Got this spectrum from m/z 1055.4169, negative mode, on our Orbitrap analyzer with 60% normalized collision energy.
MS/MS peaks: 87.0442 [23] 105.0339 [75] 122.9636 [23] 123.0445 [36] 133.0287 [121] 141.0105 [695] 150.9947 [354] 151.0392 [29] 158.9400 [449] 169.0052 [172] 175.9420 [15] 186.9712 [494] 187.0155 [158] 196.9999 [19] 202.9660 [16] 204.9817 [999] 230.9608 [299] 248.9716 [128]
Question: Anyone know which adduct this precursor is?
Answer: [M-H]-
Question: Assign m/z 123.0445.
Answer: C7H7O2-
Question: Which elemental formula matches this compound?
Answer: C52H74Cl2O18
Question: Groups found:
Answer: ester; lactone; phenol; alcohol; methoxy; benzene ring; aryl chloride
Question: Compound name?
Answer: Fidaxomicin
Question: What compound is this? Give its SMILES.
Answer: CCc1c(Cl)c(O)c(Cl)c(O)c1C(=O)OC1C(C)OC(OCC2=CC=CCC(O)C(C)=CC(CC)C(OC3OC(C)(C)C(OC(=O)C(C)C)C(O)C3O)C(C)=CC(C)=CCC(C(C)O)OC2=O)C(OC)C1O
Question: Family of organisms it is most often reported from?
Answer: Micromonosporaceae
